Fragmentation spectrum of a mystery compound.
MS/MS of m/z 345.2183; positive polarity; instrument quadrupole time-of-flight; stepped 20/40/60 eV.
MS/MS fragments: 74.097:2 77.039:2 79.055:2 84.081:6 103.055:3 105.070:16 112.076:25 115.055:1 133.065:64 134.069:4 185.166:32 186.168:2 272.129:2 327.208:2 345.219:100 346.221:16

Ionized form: [M+H]+
Monoisotopic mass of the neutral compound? 344.2100
Ion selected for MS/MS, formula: C20H29N2O3+
Which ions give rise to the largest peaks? 185.166 C10H21N2O+; 133.065 C9H9O+; 112.076 C6H10NO+
Propose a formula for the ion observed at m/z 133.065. C9H9O+
Q: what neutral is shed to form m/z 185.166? C10H8O2
Any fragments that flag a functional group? 84.081 = tetrahydropyridinium (piperidine type)
Formula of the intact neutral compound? C20H28N2O3
Rings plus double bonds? 8
Please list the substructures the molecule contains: amide, phenol, benzene ring, piperidine
Annotation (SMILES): O=C(C1CCN(C(=O)C2CCc3cccc(O)c32)CC1)N(C)C(C)C
Compound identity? 1-(7-hydroxy-2,3-dihydro-1H-indene-1-carbonyl)-N-methyl-N-(propan-2-yl)piperidine-4-carboxamide
